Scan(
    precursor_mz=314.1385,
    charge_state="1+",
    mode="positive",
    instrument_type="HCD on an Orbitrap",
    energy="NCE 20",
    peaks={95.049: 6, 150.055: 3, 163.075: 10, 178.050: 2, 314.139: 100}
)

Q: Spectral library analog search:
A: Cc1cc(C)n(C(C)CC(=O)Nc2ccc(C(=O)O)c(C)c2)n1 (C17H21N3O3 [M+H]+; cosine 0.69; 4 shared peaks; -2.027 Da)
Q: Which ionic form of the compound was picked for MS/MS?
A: [M+H]+
Q: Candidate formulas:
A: C16H21F2NOS (+0.1 ppm), C18H19NO4 (-0.6 ppm), C10H21ClFN5O3 (-1.5 ppm), C13H22F3NO2S (-3.5 ppm), C19H20FNS (+3.8 ppm); 21 CHNOPSFCl formulas within 5 ppm
Q: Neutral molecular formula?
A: C18H19NO4
Q: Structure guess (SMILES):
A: CCCOc1cccc(C(=O)Nc2ccc3c(c2)OCCO3)c1
